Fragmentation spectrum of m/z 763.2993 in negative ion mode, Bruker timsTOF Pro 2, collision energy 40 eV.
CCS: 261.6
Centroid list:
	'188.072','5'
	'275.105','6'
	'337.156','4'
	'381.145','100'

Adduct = [2M-H]-
Neutral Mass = 382.1529
Precursor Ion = C42H43N4O10-
Fragments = 381.145 C21H21N2O5-; 275.105 C14H15N2O4-; 188.072 C11H10NO2-
Formula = C21H22N2O5
Rdbe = 12
Groups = carboxylic acid; amide; lactam; methoxy; benzene ring
Smiles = COc1ccc(CN2CC(C(=O)NCc3cccc(C(=O)O)c3)CC2=O)cc1
